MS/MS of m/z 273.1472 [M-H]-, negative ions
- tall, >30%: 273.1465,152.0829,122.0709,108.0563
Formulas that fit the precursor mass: C13H18N6O (+1.0 ppm), C11H23N4O2P (-5.1 ppm), C8H18F4N6 (+5.7 ppm), C7H20F2N6O3 (-7.4 ppm); 14 CHNOPSFCl formulas within 10 ppm. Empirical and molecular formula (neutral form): C13H18N6O. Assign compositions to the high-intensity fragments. 152.0829 C7H10N3O-, 122.0709 C6H8N3-, 108.0563 C5H6N3-. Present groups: pyrimidine. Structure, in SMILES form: Cc1nnc(C2OCCC2CNc2ccnc(C)n2)[nH]1. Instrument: Bruker timsTOF Pro 2. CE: 20 eV. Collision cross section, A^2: 187.0.
